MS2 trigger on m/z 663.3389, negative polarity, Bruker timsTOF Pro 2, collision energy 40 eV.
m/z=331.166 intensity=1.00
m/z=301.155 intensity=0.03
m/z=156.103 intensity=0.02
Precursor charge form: [2M-H]-. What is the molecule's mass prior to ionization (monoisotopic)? 332.1736. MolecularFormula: C18H24N2O4. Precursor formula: C36H47N4O8-. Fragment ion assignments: 331.166 C18H23N2O4-, 301.155 C17H21N2O3-. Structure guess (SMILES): O=C(O)CCC1CCN(C(=O)C2CCOC2c2ccncc2)CC1.
